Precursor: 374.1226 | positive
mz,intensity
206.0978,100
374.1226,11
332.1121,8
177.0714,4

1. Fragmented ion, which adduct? [M+H]+
2. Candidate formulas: C12H22ClF2N5O2S (+0.7 ppm), C11H22F2N5O3PS (+1.1 ppm), C20H20FNO3S (+1.4 ppm), C14H16N9O2P (-3.0 ppm); 57 CHNOPSFCl formulas within 5 ppm
3. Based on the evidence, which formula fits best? C20H20FNO3S
4. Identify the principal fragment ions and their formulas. 332.1121 C18H19FNO2S+; 206.0978 C12H13FNO+; 177.0714 C11H10FO+
5. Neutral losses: C2H2O (ketene) to 332.1121
6. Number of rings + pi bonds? 11
7. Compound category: Organoheterocyclic compounds / Thienopyridines
8. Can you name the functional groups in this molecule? ester, ketone, tertiary amine, benzene ring, thiophene, aryl fluoride
9. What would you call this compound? Prasugrel
10. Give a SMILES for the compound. CC(=O)Oc1cc2c(s1)CCN(C(C(=O)C1CC1)c1ccccc1F)C2
11. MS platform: Orbitrap ID-X
12. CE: NCE 20%
